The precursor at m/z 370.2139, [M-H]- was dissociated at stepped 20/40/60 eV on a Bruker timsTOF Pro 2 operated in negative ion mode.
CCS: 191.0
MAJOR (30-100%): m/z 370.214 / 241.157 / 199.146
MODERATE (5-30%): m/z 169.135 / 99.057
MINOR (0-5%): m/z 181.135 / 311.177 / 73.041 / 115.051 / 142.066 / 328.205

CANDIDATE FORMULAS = C12H31FN7O3P (+0.5 ppm), C21H29N3O3 (+0.8 ppm), C14H34FN5OS2 (+6.2 ppm); 40 CHNOPSFCl formulas within 10 ppm
FORMULA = C21H29N3O3
SMILES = C1COC(CCC(C)NC(=O)C(Cc2c[nH]c3ccccc23)NC(C)=O)C1
NAME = 2-acetamido-3-(1H-indol-3-yl)-N-[4-(oxolan-2-yl)butan-2-yl]propanamide
